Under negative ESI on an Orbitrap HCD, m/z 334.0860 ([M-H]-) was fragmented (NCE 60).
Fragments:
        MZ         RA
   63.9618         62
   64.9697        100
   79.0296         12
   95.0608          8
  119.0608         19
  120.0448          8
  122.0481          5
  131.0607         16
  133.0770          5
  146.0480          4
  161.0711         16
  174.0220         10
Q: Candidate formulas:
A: C16H10FN7O (+0.6 ppm), C10H15ClF5N5 (-1.0 ppm), C13H19F2N3OS2 (-1.4 ppm), C15H17N3O4S (-2.1 ppm); 39 CHNOPSFCl formulas within 5 ppm
Q: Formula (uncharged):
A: C15H17N3O4S
Q: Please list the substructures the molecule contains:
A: sulfonamide, furan, pyrazole
Q: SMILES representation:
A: [nH]1nc(-c2ccc(S(=O)(=O)NCc3ccc(C)o3)o2)c(C)c1C
Q: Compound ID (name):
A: 5-(3,4-DIMETHYL-1H-PYRAZOL-5-YL)-N-[(5-METHYLFURAN-2-YL)METHYL]FURAN-2-SULFONAMIDE
